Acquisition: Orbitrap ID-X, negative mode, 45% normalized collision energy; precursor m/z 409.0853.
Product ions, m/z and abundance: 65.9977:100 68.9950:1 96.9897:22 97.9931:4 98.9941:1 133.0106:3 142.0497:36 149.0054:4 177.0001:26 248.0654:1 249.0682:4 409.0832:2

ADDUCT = [M-H]-
FORMULA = C21H18N2O5S
SMILES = c1cccc2sc(=O)c3c(c12)OC(N)=C(C(=O)OCCOC)C3c1cccnc1
